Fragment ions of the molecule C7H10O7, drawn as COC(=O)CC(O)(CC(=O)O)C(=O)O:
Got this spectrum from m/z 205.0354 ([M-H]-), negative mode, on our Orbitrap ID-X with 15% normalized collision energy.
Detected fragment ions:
mass=87.0083, height=27 (C3H3O3-)
mass=111.0083, height=100 (C5H3O3-)
mass=143.0346, height=23 (C6H7O4-)
mass=173.0086, height=7 (C6H5O6-)
mass=205.0345, height=25 (C7H9O7-)
